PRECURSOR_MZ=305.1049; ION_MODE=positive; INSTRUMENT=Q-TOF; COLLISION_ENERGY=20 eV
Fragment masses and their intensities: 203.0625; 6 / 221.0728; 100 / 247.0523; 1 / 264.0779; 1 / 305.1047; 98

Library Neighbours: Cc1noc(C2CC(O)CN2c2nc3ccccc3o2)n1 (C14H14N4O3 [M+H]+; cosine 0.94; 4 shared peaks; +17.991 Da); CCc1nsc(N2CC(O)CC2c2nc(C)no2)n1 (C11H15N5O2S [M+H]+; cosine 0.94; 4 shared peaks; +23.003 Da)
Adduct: [M+H]+
Neutral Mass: 304.0972
Candidate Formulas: C14H13FN4O3 (+1.5 ppm), C9H17ClN8S (-3.0 ppm), C9H14ClFN8O (+4.3 ppm), C12H13ClN8 (+8.1 ppm); 54 CHNOPSFCl formulas within 10 ppm
Formula: C14H13FN4O3
Precursor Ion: C14H14FN4O3+
Groups: alcohol; benzene ring; pyrrolidine; aryl fluoride
Smiles: c1(F)ccc2oc(N3CC(O)CC3c3nc(C)no3)nc2c1
